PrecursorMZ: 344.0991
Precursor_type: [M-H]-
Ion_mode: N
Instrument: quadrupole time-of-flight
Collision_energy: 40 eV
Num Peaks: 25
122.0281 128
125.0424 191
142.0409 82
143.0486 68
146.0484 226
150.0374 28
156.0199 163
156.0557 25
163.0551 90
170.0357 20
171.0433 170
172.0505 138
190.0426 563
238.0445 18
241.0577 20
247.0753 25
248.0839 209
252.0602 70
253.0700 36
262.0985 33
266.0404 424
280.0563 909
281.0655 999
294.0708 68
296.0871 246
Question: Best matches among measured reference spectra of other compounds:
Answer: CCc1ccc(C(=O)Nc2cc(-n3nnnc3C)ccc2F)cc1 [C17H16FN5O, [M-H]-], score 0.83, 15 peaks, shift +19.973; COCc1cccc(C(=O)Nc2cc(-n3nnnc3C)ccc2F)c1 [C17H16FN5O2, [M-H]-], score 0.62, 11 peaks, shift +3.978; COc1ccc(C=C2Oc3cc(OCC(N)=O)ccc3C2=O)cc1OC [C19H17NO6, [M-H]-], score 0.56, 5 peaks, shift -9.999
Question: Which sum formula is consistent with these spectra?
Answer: C16H16FN5OS
Question: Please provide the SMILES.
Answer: CCc1cc(C(=O)Nc2cc(-n3nnnc3C)ccc2F)sc1C
